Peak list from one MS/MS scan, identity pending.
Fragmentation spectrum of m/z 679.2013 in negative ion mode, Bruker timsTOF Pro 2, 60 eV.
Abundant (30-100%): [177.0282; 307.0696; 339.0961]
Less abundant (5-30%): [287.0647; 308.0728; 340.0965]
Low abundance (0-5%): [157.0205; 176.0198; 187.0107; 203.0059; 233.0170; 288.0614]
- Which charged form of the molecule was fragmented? [2M-H]-
- Chemical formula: C16H15F3N2O3
- Give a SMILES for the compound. COC(Cc1ccccc1)C(=O)Nc1cc(C(F)(F)F)c[nH]c1=O
